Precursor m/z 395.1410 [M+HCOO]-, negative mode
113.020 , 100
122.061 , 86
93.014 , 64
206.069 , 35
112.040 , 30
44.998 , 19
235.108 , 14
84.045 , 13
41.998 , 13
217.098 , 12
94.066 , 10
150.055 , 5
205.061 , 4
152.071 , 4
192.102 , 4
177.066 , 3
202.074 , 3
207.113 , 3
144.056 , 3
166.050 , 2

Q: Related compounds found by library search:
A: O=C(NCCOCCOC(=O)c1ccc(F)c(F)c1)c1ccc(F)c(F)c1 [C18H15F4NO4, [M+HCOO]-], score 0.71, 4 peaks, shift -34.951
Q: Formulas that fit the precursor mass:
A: C18H23ClF4 (+1.0 ppm), C14H24F5O2P (-1.7 ppm), C8H24ClFN8O2S (+3.6 ppm), C18H20F2N2O3 (-4.0 ppm); 34 CHNOPSFCl formulas within 5 ppm
Q: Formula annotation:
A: C18H20F2N2O3
Q: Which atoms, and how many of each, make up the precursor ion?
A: C19H21F2N2O5-
Q: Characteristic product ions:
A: 41.998 = cyanate
Q: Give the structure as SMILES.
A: CCc1cc(C(=O)NC(CC)C(O)c2c(F)cccc2F)cc(=O)[nH]1
Q: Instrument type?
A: Orbitrap ID-X
Q: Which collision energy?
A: NCE 60%
